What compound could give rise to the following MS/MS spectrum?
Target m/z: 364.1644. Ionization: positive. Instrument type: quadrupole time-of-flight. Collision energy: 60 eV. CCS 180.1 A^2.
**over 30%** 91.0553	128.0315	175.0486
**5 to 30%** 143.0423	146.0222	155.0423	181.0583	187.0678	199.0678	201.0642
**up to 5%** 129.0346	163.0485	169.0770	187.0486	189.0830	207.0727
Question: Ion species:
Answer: [M+H]+
Question: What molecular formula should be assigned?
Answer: C19H20F3N3O
Question: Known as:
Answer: N-benzyl-1-[3-(trifluoromethyl)pyridin-2-yl]piperidine-4-carboxamide
Question: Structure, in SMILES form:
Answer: c1cnc(N2CCC(C(=O)NCc3ccccc3)CC2)c(C(F)(F)F)c1
